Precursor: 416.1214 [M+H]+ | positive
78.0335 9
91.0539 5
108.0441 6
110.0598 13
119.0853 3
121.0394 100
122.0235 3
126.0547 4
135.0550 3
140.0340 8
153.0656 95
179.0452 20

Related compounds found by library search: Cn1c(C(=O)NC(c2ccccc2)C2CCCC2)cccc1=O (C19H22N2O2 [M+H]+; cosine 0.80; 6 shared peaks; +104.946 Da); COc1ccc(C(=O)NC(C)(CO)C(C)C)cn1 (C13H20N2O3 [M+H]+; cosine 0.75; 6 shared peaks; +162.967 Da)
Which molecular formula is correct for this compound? C21H16F3N3O3
Product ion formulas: 179.0452 C8H7N2O3+; 153.0656 C7H9N2O2+; 121.0394 C6H5N2O+; 110.0598 C6H8NO+; 78.0335 C5H4N+
Structure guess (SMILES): COc1ccncc1C(=O)NC(=O)Nc1ccc(-c2ccccc2)c(C(F)(F)F)c1
Library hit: S1P1 Agonist III
Instrument: Orbitrap ID-X
Which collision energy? NCE 60
